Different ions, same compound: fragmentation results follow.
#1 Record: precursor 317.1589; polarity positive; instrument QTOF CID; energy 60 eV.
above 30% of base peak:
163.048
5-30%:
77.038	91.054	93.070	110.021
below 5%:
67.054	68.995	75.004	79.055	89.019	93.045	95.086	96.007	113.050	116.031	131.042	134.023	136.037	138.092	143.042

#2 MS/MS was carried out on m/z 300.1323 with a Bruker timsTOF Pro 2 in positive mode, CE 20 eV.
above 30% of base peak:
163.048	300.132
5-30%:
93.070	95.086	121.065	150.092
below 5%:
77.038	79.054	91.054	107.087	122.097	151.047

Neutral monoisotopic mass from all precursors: 316.1516 from 317.1589 as [M+H]+; 316.1516 from 300.1323 as [M+H-NH3]+.
{"formula": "C14H19F3N4O", "fragments": "from the [M+H]+ precursor, 163.048 C6H6F3N2+; 93.070 C7H9+; 91.054 C7H7+; 77.038 C6H5+; 68.995 CF3+", "smiles": "c1c(C(F)(F)F)nn(C)c1CNC(=O)C1CC2CC(N)C2C1"}
